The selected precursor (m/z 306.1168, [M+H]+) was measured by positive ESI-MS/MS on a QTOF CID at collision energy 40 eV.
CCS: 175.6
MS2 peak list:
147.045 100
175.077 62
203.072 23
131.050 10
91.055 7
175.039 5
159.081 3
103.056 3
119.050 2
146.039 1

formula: C16H19NO3S
smiles: CCOc1ccc2c(c1)C=C(C(=O)N1CCSCC1)CO2
